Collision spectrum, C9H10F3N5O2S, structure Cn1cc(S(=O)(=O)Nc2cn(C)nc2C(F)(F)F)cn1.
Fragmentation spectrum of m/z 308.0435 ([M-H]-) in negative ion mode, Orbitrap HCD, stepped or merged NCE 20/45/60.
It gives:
strong (>30%): 308.0439 [C9H9F3N5O2S-]
medium (5-30%): 145.0075 [C4H5N2O2S-] 81.0455 [C4H5N2-] 63.9622 [O2S-] 293.0205 [C8H6F3N5O2S-]
weak (<5%): 61.9703 [NOS-] 225.9904 [C5H3F3N3O2S-]
